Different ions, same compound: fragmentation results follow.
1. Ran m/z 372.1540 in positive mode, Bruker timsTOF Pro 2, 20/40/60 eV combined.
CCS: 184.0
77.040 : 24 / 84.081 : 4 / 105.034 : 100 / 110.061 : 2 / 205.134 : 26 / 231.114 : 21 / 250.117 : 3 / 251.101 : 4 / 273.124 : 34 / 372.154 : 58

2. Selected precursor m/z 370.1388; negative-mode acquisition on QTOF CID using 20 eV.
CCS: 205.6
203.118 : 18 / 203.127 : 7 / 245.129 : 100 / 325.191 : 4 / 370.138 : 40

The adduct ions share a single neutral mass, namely 371.1467 from 372.1540 as [M+H]+, 371.1461 from 370.1388 as [M-H]-.
- Neutral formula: C17H20F3N3O3
- Can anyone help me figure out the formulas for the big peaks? from the [M-H]- precursor, 245.129 C14H17N2O2-, 203.118 C12H15N2O-
- Which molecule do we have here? N-(1-{2-[(2,2,2-trifluoroethyl)carbamoyl]acetyl}piperidin-4-yl)benzamide
- Structure, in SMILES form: O=C(CC(=O)N1CCC(NC(=O)c2ccccc2)CC1)NCC(F)(F)F
